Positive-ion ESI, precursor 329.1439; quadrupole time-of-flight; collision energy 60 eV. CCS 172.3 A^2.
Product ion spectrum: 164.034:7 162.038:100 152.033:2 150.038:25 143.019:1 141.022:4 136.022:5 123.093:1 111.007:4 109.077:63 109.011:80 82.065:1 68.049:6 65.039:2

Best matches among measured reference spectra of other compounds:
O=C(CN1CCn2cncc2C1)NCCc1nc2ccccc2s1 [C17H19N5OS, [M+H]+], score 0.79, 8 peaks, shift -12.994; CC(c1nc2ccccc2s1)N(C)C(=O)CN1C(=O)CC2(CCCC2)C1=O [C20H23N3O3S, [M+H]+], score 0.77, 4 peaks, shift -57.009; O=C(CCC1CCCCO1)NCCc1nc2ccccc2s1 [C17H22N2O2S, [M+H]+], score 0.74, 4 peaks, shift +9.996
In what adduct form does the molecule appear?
[M+H]+
Candidate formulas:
C12H24O10 (-1.0 ppm), C17H20N4OS (+2.6 ppm), C14H24N4OS2 (-7.7 ppm); 50 CHNOPSFCl formulas within 10 ppm
Chemical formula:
C17H20N4OS
Give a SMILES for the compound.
n1c(C)c(CCC(=O)NCCc2nc3ccccc3s2)cn1C
